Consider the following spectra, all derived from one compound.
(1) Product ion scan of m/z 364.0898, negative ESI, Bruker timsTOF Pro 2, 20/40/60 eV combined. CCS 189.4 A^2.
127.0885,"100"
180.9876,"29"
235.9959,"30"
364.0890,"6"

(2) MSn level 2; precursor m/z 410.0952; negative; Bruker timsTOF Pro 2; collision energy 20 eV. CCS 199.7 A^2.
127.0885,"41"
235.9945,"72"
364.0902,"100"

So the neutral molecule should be 365.0971 from 364.0898 as [M-H]-; 365.0970 from 410.0952 as [M+HCOO]-.
{"formula": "C17H20ClN3O2S", "fragments": "from the [M+HCOO]- precursor, 364.0902 C17H19ClN3O2S-, 235.9945 C11H7ClNOS-, 127.0885 C6H11N2O-", "smiles": "Cc1c(CNC(=O)N2CCC(CC(N)=O)C2)sc2ccc(Cl)cc12"}
